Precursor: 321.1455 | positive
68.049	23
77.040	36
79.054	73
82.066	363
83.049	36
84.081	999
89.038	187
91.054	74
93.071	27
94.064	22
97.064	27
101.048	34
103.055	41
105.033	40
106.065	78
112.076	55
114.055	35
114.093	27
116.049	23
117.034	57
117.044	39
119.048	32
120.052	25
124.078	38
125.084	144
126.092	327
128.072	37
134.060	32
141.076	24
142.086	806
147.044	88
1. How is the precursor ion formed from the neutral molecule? [M+H]+
2. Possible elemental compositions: C11H23F3N2O3S (+0.2 ppm), C17H16N6O (-1.0 ppm), C16H20N2O5 (+3.1 ppm), C14H25FN2OS2 (-3.2 ppm); 46 CHNOPSFCl formulas within 10 ppm
3. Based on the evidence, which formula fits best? C16H20N2O5
4. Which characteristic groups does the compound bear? carboxylic acid, amide, benzene ring, pyrrolidine
5. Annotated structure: CC1(C(=O)O)CCN(C(=O)COc2ccc(CC(N)=O)cc2)C1
6. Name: 1-{2-[4-(carbamoylmethyl)phenoxy]acetyl}-3-methylpyrrolidine-3-carboxylic acid
7. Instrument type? Bruker timsTOF Pro 2
8. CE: 60 eV
9. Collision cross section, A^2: 166.4
